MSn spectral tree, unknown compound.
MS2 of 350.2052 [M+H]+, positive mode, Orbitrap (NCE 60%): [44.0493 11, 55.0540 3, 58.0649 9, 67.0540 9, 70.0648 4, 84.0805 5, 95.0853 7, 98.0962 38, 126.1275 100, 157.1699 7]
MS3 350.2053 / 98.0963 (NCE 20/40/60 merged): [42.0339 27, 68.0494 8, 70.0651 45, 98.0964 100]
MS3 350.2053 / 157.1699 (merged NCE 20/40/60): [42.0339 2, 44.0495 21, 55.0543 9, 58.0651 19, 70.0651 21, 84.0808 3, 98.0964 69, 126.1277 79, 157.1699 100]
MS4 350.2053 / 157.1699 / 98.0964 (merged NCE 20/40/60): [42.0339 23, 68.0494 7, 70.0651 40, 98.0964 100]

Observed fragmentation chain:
C16H27F3N3O2+, minus C10H15F3N2O2 gives C6H12N+
C16H27F3N3O2+, minus C7H6F3NO2 gives C9H21N2+, minus C3H9N gives C6H12N+
formula: C16H26F3N3O2
smiles: CN(CCC1CCCCN1C)C(=O)C1CCC(C(F)(F)F)NC1=O
